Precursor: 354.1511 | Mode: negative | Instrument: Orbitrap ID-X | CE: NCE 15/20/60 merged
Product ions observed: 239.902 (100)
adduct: [M+Cl]-
neutral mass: 319.1815
formula: C18H26ClN3
rdbe: 7
